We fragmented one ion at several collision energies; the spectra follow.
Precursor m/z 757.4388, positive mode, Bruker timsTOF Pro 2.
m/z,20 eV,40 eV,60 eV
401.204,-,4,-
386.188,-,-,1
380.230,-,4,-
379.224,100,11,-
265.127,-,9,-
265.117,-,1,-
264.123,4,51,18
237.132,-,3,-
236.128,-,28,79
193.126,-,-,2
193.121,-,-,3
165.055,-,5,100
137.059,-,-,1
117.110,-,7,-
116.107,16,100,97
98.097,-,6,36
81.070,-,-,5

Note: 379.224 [C20H31N2O5+] is the top peak at low CE, replaced by 165.055 [C9H9O3+] once the energy is high.
{"adduct": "[2M+H]+", "fragments": "379.224 C20H31N2O5+; 264.123 C14H18NO4+; 236.128 C13H18NO3+; 165.055 C9H9O3+; 116.107 C6H14NO+; 98.097 C6H12N+", "formula": "C20H30N2O5", "smiles": "COc1cc(OC)cc(C(=O)NC(C(=O)NC2CCCCC2O)C(C)C)c1"}
